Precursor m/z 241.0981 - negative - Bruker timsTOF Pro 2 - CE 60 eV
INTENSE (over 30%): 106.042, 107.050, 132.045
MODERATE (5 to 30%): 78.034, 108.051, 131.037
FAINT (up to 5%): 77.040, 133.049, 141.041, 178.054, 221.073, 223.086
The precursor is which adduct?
[M-H]-
What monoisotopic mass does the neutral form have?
242.1055
Which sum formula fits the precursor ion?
C14H13N2O2-
Assign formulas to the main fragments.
132.045 C8H6NO-, 131.037 C8H5NO-, 107.050 C7H7O-, 106.042 C7H6O-, 78.034 C5H4N-
Which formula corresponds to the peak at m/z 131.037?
C8H5NO-
Loss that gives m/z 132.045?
C6H7NO
Determine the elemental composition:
C14H14N2O2
Anyone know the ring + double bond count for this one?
9
Annotated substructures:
amide, phenol, benzene ring, pyridine
Proposed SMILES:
Cc1cccc(C(=O)NCc2cccnc2)c1O
